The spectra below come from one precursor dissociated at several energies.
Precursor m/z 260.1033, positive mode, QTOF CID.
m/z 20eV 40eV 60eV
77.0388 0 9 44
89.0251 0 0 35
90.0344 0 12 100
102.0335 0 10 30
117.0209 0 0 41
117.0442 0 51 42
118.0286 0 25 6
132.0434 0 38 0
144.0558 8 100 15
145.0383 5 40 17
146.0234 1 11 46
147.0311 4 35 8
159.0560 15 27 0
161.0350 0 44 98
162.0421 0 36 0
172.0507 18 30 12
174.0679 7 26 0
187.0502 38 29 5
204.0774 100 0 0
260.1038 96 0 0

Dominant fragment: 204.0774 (C10H10N3O2+) at low energy, 90.0344 (C6H4N+) at high energy.
{"adduct": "[M+H]+", "fragments": "204.0774 C10H10N3O2+, 187.0502 C10H7N2O2+, 174.0679 C9H8N3O+, 172.0507 C9H6N3O+, 159.0560 C9H7N2O+, 147.0311 C8H5NO2+, 146.0234 C8H4NO2+, 132.0434 C8H6NO+", "formula": "C13H13N3O3", "smiles": "CCc1nc(COc2ccc(C#N)cc2OC)no1"}
